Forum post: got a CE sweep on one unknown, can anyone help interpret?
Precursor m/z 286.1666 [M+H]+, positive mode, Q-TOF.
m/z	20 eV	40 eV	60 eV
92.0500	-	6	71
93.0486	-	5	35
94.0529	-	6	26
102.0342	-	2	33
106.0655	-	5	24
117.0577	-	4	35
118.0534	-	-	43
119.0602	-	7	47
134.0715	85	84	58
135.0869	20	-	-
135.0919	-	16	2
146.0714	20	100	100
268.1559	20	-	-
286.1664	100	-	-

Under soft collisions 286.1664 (C15H20N5O+) leads; under hard collisions 146.0714 (C8H8N3+) leads.
Determine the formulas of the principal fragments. 268.1559 C15H18N5+; 146.0714 C8H8N3+; 135.0919 C8H11N2+; 134.0715 C7H8N3+; 119.0602 C7H7N2+; 118.0534 C7H6N2+; 117.0577 C8H7N+; 106.0655 C7H8N+
Elemental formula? C15H19N5O
Top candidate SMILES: Cc1nn(CC(=O)N2CC3CCC3(N)C2)c2ncccc12
